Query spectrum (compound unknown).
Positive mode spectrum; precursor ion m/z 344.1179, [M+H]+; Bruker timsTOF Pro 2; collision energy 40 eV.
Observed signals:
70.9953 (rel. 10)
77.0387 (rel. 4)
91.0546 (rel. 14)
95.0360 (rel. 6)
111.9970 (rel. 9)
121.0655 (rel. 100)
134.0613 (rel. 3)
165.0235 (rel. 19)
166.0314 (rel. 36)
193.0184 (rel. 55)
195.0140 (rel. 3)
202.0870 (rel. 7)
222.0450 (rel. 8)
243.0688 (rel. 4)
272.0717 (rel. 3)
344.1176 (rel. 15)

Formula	C16H17N5O2S
Smiles	COc1cccc(CN(C)C(=O)c2sc(-c3nnc[nH]3)nc2C)c1
